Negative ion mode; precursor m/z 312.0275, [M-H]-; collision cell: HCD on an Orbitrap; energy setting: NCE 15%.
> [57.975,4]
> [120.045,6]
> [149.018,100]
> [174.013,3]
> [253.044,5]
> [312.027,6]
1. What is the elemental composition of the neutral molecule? C15H11N3OS2
2. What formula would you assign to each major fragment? 149.018 C7H5N2S-; 120.045 C7H6NO-; 57.975 CNS-
3. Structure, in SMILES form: O=C(NC(=S)Nc1nc2ccccc2s1)c1ccccc1
4. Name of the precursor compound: N-(1,3-benzothiazol-2-yl)-N'-benzoylthiourea
